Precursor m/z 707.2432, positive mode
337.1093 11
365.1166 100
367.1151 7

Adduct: [2M+Na]+
Formula: C16H18N6OS
Rdbe: 11
Groups: amide; benzene ring; thiazole
Smiles: CCC(C)(NC(=O)Cc1ccc(-n2cnnn2)cc1)c1nccs1
Name: 2-[4-(1H-1,2,3,4-tetrazol-1-yl)phenyl]-N-[2-(1,3-thiazol-2-yl)butan-2-yl]acetamide
Instrument: Bruker timsTOF Pro 2
Collision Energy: 20 eV
Ccs: 254.5
